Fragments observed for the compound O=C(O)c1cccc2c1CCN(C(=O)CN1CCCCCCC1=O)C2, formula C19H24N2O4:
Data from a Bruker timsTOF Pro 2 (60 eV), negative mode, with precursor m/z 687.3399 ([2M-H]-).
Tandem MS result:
299.177 100 C18H23N2O2-
343.167 76 C19H23N2O4-
166.087 22 C9H12NO2-
126.093 13 C7H12NO-
281.166 11 C18H21N2O-
140.109 8 C8H14NO-
189.103 7 C11H13N2O-
174.093 5 C11H12NO-
183.116 3
CCS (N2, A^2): 250.3
